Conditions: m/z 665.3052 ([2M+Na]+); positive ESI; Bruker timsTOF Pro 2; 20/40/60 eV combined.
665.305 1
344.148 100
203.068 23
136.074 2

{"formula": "C17H23NO5", "fragments": "344.148 C17H23NNaO5+", "smiles": "Cc1ccc(OCC(=O)N(CC(=O)O)C2CCOCC2)c(C)c1", "name": "2-[2-(2,4-dimethylphenoxy)-N-(oxan-4-yl)acetamido]acetic acid"}
